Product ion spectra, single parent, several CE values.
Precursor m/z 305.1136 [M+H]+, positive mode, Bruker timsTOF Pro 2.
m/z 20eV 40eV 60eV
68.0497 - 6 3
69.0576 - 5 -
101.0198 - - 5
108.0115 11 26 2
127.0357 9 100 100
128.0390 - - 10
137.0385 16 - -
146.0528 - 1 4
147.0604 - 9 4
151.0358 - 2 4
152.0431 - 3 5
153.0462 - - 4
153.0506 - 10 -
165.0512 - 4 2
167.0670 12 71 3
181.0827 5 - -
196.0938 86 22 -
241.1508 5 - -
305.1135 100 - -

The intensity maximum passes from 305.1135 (C13H19F2N2O2S+) at low energy to 127.0357 (C7H5F2+) at high energy.
1. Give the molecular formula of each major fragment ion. 196.0938 C11H12F2N+; 167.0670 C10H9F2+; 127.0357 C7H5F2+; 108.0115 C2H6NO2S+
2. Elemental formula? C13H18F2N2O2S
3. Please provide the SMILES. CN(C)S(=O)(=O)N1CCCC(c2cc(F)ccc2F)C1
